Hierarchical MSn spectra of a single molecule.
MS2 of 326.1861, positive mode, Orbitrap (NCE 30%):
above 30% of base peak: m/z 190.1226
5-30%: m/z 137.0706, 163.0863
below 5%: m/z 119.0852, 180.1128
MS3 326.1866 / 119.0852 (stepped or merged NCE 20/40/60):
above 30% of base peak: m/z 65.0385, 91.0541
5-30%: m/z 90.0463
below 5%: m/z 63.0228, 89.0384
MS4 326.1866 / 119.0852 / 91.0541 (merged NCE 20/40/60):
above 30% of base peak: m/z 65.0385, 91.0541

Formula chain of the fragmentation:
C19H24N3O2+, minus C10H13N3O2 gives C9H11+, minus C2H4 gives C7H7+
Adduct: [M+H]+
Formula: C19H23N3O2
Smiles: CCC(C(=O)NCCn1cnc(C2CC2)cc1=O)c1ccccc1
